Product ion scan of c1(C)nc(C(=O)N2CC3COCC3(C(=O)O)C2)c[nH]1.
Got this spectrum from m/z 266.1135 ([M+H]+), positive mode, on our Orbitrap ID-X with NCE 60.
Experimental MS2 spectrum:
**S (over 30%)** 127.051
**M (5 to 30%)** 140.071 111.044 109.040 81.045 54.034
**W (up to 5%)** 158.082 112.076 83.049 66.034 44.050
